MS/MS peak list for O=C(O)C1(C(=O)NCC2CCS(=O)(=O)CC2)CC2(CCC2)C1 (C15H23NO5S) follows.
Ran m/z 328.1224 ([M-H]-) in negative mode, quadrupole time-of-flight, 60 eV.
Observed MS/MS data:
m/e	rel_int	annotation
63.9630	1.00	O2S-
64.9712	0.14	HO2S-
78.9873	0.02	CH3O2S-
110.0611	0.07	C6H8NO-
121.0666	0.02	C8H9O-
125.0323	0.03
138.0926	0.68	C8H12NO-
220.1725	0.08	C14H22NO-
Ion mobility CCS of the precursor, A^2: 182.7
